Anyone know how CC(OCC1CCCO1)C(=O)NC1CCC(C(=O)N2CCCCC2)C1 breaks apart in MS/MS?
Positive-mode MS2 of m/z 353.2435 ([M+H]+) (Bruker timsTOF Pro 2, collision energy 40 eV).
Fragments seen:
# w, up to 5%
184.0973 [C9H14NO3+]
# m, 5 to 30%
67.0543 [C5H7+], 86.0965 [C5H12N+], 94.0656 [C6H8N+], 124.0763 [C7H10NO+], 129.0914 [C7H13O2+], 138.0919 [C8H12NO+], 180.1388 [C11H18NO+], 223.1808 [C13H23N2O+]
# s, over 30%
85.0648 [C5H9O+], 112.0762 [C6H10NO+], 166.0869 [C9H12NO2+]
Ion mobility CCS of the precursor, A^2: 190.1
